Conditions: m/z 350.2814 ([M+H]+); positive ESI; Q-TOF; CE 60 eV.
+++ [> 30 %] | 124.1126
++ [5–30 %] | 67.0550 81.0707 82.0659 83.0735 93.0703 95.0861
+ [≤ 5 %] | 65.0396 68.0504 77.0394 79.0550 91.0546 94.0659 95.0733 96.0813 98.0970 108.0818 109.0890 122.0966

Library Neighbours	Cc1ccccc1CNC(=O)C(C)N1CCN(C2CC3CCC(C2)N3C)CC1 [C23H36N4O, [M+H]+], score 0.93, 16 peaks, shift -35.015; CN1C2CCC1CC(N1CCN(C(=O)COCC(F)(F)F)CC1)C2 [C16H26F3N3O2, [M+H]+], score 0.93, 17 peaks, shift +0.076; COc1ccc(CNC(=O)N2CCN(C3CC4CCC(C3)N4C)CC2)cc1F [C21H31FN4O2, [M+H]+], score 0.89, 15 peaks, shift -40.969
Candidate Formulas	C18H40NO3P (-1.3 ppm), C20H35N3O2 (+3.4 ppm), C15H36ClN7 (+5.9 ppm); 10 CHNOPSFCl formulas within 10 ppm
Formula	C20H35N3O2
Smiles	COCCC1(C(=O)N2CCN(C3CC4CCC(C3)N4C)CC2)CCC1
Name	3-{4-[1-(2-methoxyethyl)cyclobutanecarbonyl]piperazin-1-yl}-8-methyl-8-azabicyclo[3.2.1]octane
